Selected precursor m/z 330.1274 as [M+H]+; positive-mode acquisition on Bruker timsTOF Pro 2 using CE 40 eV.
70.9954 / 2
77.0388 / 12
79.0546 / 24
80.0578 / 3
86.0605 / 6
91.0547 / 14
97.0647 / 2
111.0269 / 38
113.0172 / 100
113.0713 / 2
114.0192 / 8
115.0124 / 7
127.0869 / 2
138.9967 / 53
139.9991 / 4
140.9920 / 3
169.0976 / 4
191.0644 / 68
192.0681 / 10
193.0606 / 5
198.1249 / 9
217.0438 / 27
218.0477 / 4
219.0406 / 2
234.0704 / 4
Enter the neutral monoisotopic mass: 329.1198. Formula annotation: C17H19N3O2S. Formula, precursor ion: C17H20N3O2S+. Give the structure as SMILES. O=C(Nc1nc(Cc2ccccc2)cs1)NC1C=CC(CO)C1.
